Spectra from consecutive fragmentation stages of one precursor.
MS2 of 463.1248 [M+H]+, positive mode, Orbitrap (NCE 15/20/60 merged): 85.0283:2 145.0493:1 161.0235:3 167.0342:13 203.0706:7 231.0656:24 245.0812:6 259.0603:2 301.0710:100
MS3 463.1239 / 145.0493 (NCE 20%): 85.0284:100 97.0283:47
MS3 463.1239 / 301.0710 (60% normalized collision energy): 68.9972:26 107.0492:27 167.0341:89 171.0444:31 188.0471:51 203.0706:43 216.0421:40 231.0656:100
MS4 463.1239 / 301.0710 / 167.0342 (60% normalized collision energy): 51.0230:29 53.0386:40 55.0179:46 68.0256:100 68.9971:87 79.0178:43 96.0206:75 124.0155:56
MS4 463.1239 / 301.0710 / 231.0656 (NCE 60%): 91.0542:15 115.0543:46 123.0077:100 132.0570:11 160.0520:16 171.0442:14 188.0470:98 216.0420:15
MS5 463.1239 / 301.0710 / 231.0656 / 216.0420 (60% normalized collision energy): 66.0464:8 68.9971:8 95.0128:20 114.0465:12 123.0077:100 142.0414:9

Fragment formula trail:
C22H23O11+, minus C16H14O7 gives C6H9O4+
C22H23O11+, minus C6H10O5 gives C16H13O6+, minus C8H6O2 gives C8H7O4+
1. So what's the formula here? C22H22O11
2. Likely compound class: Phenylpropanoids and polyketides > Isoflavonoids > O-methylated isoflavonoids
3. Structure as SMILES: COc1cc(O)c2c(=O)c(-c3ccc(O)cc3OC3OC(CO)C(O)C(O)C3O)coc2c1
